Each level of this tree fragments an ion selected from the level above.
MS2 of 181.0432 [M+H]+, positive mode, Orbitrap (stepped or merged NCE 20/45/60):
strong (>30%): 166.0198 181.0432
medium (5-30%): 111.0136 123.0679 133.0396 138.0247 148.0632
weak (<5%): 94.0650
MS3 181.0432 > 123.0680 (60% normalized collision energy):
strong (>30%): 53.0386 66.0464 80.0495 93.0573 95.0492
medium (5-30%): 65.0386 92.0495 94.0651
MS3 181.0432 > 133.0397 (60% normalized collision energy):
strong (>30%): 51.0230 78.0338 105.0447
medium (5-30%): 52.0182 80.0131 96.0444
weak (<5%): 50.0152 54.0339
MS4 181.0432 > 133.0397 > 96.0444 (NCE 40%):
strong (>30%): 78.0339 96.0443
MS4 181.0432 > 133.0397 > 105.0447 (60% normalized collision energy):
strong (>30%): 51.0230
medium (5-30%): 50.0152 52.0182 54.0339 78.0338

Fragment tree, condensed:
C8H9N2OS+ -(CH4S)-> C7H5N2O+ -(CO)-> C6H5N2+
Q: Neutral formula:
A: C8H8N2OS
Q: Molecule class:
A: Organoheterocyclic compounds / Benzimidazoles
Q: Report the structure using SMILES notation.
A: COc1ccc2[nH]c(=S)[nH]c2c1
